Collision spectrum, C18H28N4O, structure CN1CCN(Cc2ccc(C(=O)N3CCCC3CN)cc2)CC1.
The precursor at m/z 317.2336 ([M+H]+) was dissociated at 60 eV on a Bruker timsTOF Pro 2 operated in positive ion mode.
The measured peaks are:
big peaks: 70.0650 77.0387 91.0538 97.0760 103.0542 105.0334 129.0576 131.0498
CCS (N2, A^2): 191.8
